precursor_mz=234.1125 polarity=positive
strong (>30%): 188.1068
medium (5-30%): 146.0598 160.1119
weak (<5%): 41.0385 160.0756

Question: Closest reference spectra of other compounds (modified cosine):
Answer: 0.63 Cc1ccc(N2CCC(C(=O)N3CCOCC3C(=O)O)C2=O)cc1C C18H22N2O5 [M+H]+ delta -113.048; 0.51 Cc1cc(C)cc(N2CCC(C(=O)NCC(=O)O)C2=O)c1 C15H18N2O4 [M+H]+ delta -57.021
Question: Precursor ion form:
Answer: [M+H]+
Question: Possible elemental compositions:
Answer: C13H15NO3 (+0.1 ppm), C11H17F2NS (+1.1 ppm), C6H15N7OS (-2.8 ppm), C8H16ClN5O (+3.8 ppm), C10H16FNO4 (-4.8 ppm); 6 CHNOPSFCl formulas within 5 ppm
Question: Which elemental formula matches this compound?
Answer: C13H15NO3
Question: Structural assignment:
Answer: Cc1ccc(N2CCC(C(=O)O)C2=O)cc1C
Question: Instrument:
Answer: Orbitrap ID-X
Question: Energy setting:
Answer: NCE 30%
